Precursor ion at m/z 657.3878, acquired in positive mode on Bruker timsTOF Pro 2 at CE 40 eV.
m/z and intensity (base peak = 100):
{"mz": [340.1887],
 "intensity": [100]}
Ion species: [2M+Na]+. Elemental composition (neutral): C19H27NO3. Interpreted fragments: 340.1887 C19H27NNaO3+. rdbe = 7.
